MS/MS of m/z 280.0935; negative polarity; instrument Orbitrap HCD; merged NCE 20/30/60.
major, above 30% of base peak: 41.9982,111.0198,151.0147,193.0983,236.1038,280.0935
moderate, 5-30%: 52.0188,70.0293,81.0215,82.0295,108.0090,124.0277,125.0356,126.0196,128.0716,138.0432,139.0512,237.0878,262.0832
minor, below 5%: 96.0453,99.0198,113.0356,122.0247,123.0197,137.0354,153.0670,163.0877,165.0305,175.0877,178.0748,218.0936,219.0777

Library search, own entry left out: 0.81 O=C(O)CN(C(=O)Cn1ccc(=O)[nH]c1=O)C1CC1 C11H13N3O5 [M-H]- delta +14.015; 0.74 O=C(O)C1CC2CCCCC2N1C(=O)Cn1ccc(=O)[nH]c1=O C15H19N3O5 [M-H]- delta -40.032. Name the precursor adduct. [M-H]-. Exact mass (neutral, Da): 281.1012. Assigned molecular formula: C12H15N3O5. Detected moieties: carboxylic acid; amide; pyrimidine. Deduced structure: C(C1CC1)N(CC(=O)O)C(=O)Cn1ccc(=O)[nH]c1=O.
